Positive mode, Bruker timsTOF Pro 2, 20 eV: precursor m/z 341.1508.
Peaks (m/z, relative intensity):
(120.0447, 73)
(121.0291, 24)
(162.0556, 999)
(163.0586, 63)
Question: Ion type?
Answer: [M+H]+
Question: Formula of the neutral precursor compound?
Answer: C19H20N2O4
Question: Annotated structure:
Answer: COC(=O)C(Cc1ccccc1)NC(=O)c1ccc(NC(C)=O)cc1
